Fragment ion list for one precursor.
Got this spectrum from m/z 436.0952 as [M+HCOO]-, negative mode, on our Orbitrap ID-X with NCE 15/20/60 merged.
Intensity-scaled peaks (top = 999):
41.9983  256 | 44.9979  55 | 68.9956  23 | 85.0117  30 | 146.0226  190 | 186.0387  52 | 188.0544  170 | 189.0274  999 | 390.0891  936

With [M+HCOO]- as the ion type, we get M = 436.0952 - 44.9982 = 391.0970.
Neutral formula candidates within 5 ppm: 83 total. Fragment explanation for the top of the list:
C15H22ClN3O5S +0.3 ppm, 99%
C19H16F3N3OS +1.0 ppm, 100%
C11H12F3N9O4 +1.4 ppm, 99%
C17H13N9OS +1.6 ppm, 99%
C16H17F4N3O2S -2.0 ppm, 100%
Same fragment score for C19H16F3N3OS and C16H17F4N3O2S; reported formula C19H16F3N3OS (error +1.0 ppm, RDBE 12).
Main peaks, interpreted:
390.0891 C19H15F3N3OS-, loss of formic acid from the adduct (CH2O2)
146.0226 C6H3F3N-, loss of C14H14N2O3S
41.9983 CNO-, loss of C19H17F3N2O2S; cyanate
Pretty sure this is Cc1sc(CCNC(=O)c2ccc(C(F)(F)F)nc2)nc1-c1ccccc1 - formula checks out as C19H16F3N3OS.
